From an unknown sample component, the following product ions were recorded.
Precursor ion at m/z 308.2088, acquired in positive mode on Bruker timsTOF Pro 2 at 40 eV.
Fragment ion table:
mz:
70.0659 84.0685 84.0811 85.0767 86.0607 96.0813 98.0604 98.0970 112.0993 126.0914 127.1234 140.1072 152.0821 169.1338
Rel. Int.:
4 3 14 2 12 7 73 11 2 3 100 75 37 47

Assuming [M+H]+, what neutral mass results? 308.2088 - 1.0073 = 307.2015 Da.
Even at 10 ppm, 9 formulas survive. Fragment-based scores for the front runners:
C12H26FN5O3 -1.4 ppm, 91%
C15H25N5O2 +2.3 ppm, 100%
C10H26ClN9 +5.1 ppm, 100%
C10H23F2N9 -9.5 ppm, 100%
Fragment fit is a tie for C15H25N5O2 and C10H26ClN9. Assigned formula C15H25N5O2 (+2.3 ppm, RDBE 6).
Annotated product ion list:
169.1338 C9H17N2O+, loss of C6H9N3O
152.0821 C7H10N3O+, loss of C8H16N2O
140.1072 C8H14NO+, loss of C7H12N4O
127.1234 C7H15N2+, loss of C8H11N3O2
98.0604 C5H8NO+, loss of C10H18N4O
Substructure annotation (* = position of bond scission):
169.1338 *CN1CCN(C(C)=O)C(C)(C)C1
152.0821 *Cc1nnc(N2CCCC2)o1
140.1072 *CCN(C(C)=O)C(C)(C)C*
127.1234 *CN1CCN(*)C(C)(C)C1
What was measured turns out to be N1(c2nnc(CN3CCN(C(C)=O)C(C)(C)C3)o2)CCCC1, i.e. C15H25N5O2.
